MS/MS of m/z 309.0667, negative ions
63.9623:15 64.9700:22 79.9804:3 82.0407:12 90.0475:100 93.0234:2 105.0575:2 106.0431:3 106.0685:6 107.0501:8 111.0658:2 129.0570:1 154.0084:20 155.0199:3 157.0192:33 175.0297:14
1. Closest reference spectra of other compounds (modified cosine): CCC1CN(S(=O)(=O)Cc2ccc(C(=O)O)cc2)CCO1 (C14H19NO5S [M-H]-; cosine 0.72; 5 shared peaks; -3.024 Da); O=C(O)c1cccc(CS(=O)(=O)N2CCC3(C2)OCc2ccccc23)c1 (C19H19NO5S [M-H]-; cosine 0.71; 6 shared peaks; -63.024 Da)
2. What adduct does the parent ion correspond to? [M-H]-
3. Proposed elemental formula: C12H14N4O4S
4. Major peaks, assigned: 175.0297 C4H7N4O2S-; 157.0192 C4H5N4OS-; 107.0501 C7H7O-; 90.0475 C7H6-; 82.0407 C3H4N3-; 79.9804 H2NO2S-; 64.9700 HO2S-; 63.9623 O2S-
5. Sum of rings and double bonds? 8
6. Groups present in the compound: carboxylic acid, sulfonamide, benzene ring
7. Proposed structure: c1(C(=O)O)ccc(S(=O)(=O)NCc2nncn2C)cc1C
8. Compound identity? 2-methyl-4-{[(4-methyl-4H-1,2,4-triazol-3-yl)methyl]sulfamoyl}benzoic acid
9. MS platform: Bruker timsTOF Pro 2
10. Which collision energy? 60 eV
11. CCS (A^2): 162.4
